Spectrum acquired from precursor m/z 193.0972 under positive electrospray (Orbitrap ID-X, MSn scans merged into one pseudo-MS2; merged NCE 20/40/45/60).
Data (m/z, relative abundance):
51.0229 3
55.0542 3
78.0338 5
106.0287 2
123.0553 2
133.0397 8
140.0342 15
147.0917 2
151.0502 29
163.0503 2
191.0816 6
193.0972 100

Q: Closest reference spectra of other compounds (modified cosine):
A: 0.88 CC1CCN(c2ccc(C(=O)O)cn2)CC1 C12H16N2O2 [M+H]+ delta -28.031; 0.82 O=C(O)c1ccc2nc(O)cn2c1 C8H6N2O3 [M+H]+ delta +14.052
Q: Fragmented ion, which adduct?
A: [M+H]+
Q: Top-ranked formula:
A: C10H12N2O2
Q: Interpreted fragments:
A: 151.0502 C7H7N2O2+, 133.0397 C7H5N2O+, 78.0338 C5H4N+
Q: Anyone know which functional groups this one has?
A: carboxylic acid; pyridine; pyrrolidine
Q: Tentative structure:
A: C1CCCN1c1ccc(C(=O)O)cn1
